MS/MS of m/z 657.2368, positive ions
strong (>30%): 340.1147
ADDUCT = [2M+Na]+
NEUTRAL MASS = 317.1239
FORMULA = C15H18F3NO3
INSTRUMENT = Bruker timsTOF Pro 2
COLLISION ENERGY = 40 eV
CCS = 238.4
